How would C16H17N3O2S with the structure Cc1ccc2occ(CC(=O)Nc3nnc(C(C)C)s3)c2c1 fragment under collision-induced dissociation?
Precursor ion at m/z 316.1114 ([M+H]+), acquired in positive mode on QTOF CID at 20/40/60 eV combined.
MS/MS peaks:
75.0015|3
91.0548|4 C7H7+
102.0385|2
115.0549|7 C9H7+
117.0707|3 C9H9+
127.0333|5 C5H7N2S+
127.9922|4 C3H2N3OS+
144.0598|33 C5H10N3S+
145.0654|24 C10H9O+
154.0078|3 C5H4N3OS+
155.0153|6
170.0392|100 C6H8N3OS+
173.0607|16 C11H9O2+
316.1117|34 C16H18N3O2S+
